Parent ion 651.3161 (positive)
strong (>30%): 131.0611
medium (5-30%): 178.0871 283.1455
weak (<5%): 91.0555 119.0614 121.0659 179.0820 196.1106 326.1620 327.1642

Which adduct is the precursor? [2M+H]+. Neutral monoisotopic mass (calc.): 325.1539. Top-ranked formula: C17H19N5O2. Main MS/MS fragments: 179.0820 C9H11N2O2+; 131.0611 C8H7N2+; 119.0614 C7H7N2+. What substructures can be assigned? amide; benzene ring; imidazole; pyrazole. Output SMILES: CC1Cc2c(C(=O)NCc3ccc4[nH]cnc4c3)n[nH]c2C(C)O1. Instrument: Bruker timsTOF Pro 2. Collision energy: 60 eV. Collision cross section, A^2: 249.6.
